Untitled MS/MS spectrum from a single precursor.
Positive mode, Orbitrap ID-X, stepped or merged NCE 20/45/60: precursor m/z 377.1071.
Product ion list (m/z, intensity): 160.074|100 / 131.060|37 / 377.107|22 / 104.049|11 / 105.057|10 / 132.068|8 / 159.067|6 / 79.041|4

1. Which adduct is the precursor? [M+H]+
2. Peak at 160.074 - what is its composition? C8H8N4+
3. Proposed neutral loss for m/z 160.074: C12H9O2S
4. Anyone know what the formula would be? C20H16N4O2S
5. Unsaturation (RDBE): 15
6. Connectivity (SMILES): O=S(=O)(Nc1cc(-c2cccnc2)[nH]n1)c1cccc(-c2ccccc2)c1
